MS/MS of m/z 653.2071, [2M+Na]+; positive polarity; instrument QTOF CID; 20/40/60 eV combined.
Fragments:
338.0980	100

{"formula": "C15H16F3NO3"}
